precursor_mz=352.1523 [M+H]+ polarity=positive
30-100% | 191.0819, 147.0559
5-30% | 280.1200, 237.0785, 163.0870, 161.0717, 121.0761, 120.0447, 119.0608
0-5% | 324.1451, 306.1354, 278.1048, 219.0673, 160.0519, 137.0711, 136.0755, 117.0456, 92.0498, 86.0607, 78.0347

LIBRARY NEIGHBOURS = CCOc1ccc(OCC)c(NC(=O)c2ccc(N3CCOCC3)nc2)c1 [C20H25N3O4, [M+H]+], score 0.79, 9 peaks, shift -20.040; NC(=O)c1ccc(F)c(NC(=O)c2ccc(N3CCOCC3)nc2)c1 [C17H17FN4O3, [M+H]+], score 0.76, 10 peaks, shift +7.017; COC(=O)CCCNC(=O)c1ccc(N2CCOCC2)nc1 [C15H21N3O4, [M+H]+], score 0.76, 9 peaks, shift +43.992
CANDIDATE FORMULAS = C14H23F6NS (-1.5 ppm), C17H17N7O2 (+1.9 ppm), C13H22F5NO4 (-5.3 ppm); 64 CHNOPSFCl formulas within 10 ppm
FORMULA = C17H17N7O2
FRAGMENTS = 191.0819 C10H11N2O2+; 147.0559 C8H7N2O+; 121.0761 C7H9N2+; 120.0447 C7H6NO+; 119.0608 C7H7N2+
SMILES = O=C(Nc1cccc(-n2cnnn2)c1)c1ccc(N2CCOCC2)nc1
INSTRUMENT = Bruker timsTOF Pro 2
COLLISION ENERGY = 40 eV
CCS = 177.7
